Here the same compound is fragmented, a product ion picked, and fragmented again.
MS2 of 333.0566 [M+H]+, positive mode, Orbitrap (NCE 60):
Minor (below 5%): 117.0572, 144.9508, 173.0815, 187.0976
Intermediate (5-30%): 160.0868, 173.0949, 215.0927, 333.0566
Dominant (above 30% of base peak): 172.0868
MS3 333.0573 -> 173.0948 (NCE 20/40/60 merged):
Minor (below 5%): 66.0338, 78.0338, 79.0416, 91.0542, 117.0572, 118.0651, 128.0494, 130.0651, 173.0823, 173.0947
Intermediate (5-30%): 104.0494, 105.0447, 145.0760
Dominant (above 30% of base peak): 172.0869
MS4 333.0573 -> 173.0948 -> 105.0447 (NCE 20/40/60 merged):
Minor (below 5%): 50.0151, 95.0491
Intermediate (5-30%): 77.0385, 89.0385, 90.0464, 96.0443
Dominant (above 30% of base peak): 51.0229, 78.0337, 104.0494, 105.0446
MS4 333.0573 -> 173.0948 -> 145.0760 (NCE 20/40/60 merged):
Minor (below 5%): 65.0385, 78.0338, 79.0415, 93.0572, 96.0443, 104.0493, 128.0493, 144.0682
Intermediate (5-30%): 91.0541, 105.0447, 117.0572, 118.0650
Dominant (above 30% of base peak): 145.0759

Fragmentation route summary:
C15H14ClN4OS+ -(C5H3ClNOS)-> C10H11N3+ -(CH2N)-> C9H9N2+
Question: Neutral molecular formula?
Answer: C15H13ClN4OS
Question: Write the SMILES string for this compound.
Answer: Cn1nc(-c2ccncc2)cc1CNC(=O)c1ccc(Cl)s1
